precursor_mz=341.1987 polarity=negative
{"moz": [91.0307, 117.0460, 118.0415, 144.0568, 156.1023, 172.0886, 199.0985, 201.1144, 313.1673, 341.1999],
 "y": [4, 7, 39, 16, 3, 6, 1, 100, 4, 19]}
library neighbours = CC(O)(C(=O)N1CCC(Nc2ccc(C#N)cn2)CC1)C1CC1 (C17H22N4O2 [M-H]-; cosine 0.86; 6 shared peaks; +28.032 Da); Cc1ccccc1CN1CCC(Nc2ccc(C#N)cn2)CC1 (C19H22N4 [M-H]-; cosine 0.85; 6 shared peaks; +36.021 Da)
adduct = [M-H]-
formula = C19H26N4O2
fragments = 313.1673 C17H21N4O2-, 201.1144 C11H13N4-, 172.0886 C10H10N3-, 144.0568 C8H6N3-, 118.0415 C6H4N3-, 117.0460 C7H5N2-, 91.0307 C5H3N2-
rdbe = 9
groups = amide, nitrile, pyridine, piperidine
smiles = CC(C)C1CCOC1C(=O)N1CCC(Nc2ccc(C#N)cn2)CC1
instrument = Bruker timsTOF Pro 2
collision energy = 40 eV
ccs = 192.1
